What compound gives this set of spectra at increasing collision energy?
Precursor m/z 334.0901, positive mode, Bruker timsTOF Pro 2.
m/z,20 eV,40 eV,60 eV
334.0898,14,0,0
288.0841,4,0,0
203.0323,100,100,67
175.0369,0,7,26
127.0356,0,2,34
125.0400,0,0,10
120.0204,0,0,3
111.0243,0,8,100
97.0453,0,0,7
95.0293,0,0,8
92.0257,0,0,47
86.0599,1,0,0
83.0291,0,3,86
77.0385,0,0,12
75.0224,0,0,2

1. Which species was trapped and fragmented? [M+H]+
2. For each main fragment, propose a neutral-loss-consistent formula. 203.0323 C9H6F3O2+, 175.0369 C8H6F3O+, 127.0356 C7H5F2+, 92.0257 C6H4O+, 77.0385 C6H5+
3. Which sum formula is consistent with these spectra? C14H14F3NO5
4. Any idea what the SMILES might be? O=C(O)C1CN(C(=O)c2ccc(OCC(F)(F)F)cc2)CCO1
5. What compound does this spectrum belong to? 4-[4-(2,2,2-trifluoroethoxy)benzoyl]morpholine-2-carboxylic acid
